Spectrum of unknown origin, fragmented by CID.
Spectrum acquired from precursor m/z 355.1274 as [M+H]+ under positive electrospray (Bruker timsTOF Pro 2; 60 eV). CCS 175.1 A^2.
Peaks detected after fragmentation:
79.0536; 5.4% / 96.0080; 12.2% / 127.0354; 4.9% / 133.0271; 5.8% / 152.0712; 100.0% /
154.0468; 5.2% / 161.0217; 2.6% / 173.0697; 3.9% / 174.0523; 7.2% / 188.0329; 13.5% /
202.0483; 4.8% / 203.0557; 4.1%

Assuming [M+H]+, subtracting the adduct gives 355.1274 - 1.0073 = 354.1201 Da for the neutral.
The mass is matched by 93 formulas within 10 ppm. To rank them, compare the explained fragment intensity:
C12H15FN8O4 +0.3 ppm, 100%
C14H18F4N2O4 -0.4 ppm, 100%
C13H19N6O4P -1.2 ppm, 100%
C17H17F3N2O3 +2.8 ppm, 100%
C15H14N8O3 +3.5 ppm, 100%
Coverage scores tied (C17H17F3N2O3, C15H14N8O3); formula set to C17H17F3N2O3 (+2.8 ppm, RDBE 9).
Candidate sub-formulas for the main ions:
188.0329 C8H5F3NO+, loss of C9H13NO2
174.0523 C8H7F3N+, loss of C9H11NO3
154.0468 C8H6F2N+, loss of C9H12FNO3
152.0712 C8H10NO2+, loss of C9H8F3NO
133.0271 C6H4F3+, loss of C11H14N2O3
96.0080 C4H2NO2+, loss of C13H16F3NO
79.0536 C6H7+, loss of C11H11F3N2O3
Correct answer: CC(C)(C)c1cc(C(=O)N2CCOc3ccc(C(F)(F)F)cc32)no1 with formula C17H17F3N2O3
